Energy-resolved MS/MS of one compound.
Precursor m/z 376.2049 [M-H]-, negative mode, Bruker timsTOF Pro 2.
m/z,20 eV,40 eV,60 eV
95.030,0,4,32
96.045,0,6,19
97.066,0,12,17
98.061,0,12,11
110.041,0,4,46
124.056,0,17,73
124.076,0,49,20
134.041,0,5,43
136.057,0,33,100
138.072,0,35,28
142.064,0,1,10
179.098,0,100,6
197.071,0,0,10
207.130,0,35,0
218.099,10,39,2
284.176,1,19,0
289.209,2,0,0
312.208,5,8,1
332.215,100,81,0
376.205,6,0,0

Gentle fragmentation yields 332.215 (C19H27FN3O-) as the main ion, while stronger fragmentation makes 136.057 (C8H7FN-) the main ion.
fragments	332.215 C19H27FN3O-; 284.176 C17H22N3O-; 218.099 C13H13FNO-; 207.130 C12H16FN2-; 179.098 C10H12FN2-; 138.072 C8H9FN-; 136.057 C8H7FN-; 134.041 C8H5FN-
formula	C20H28FN3O3
smiles	CCN1CCN(c2ccc(F)cc2C(C)NC(=O)C2(C(=O)O)CCC2)CC1
name	1-({1-[2-(4-ethylpiperazin-1-yl)-5-fluorophenyl]ethyl}carbamoyl)cyclobutane-1-carboxylic acid
